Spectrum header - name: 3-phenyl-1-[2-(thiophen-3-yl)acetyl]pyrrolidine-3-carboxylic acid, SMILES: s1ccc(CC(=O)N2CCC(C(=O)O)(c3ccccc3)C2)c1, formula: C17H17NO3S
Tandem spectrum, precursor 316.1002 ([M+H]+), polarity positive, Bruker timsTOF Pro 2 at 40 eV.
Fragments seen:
91.055 2
97.011 51
105.070 4
117.070 8
129.070 9
144.081 2
146.097 100
192.102 2
